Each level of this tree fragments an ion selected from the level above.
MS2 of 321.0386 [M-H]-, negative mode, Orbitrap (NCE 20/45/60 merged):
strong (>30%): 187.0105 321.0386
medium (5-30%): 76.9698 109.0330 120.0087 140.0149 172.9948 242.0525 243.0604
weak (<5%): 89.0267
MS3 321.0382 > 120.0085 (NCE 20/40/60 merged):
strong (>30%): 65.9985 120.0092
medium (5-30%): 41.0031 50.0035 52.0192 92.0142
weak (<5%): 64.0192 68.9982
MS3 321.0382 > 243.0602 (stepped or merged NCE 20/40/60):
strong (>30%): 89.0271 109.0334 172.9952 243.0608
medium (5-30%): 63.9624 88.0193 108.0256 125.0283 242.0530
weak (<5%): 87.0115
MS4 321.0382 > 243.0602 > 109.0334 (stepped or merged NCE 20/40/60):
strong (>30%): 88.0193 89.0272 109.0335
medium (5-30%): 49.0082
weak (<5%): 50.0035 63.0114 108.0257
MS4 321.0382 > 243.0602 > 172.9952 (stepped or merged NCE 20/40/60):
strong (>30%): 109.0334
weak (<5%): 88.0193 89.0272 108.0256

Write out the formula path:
C11H14FN2O4S2- -(CH2O2S)-> C10H12FN2O2S- -(C4H8N)-> C6H4FNO2S-
- MolecularFormula: C11H15FN2O4S2
- Proposed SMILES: CS(=O)(=O)Nc1ccc(S(=O)(=O)N2CCCC2)c(F)c1
